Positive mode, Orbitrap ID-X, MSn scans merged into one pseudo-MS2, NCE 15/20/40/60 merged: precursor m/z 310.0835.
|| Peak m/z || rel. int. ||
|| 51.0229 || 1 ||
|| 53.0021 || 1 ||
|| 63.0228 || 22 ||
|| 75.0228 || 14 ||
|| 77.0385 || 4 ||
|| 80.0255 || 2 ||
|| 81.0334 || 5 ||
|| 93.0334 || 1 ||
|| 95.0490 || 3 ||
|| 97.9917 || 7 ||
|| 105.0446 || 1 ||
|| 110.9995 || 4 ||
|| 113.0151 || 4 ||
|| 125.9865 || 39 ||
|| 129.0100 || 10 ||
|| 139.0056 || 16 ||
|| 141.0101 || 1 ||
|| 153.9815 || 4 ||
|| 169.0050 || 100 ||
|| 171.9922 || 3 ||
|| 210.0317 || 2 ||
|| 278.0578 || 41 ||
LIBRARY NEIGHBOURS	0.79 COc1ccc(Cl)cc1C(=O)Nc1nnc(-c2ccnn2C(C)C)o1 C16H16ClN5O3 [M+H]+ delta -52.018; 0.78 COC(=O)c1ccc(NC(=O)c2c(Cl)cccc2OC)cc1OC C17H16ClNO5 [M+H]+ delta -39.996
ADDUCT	[M+H]+
NEUTRAL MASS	309.0768
FORMULA	C15H16ClNO4
FRAGMENTS	278.0578 C14H13ClNO3+; 169.0050 C8H6ClO2+; 125.9865 C6H3ClO+; 75.0228 C6H3+; 63.0228 C5H3+
RDBE	8
SMILES	COc1ccc(Cl)cc1C(=O)NCC(OC)c1ccco1
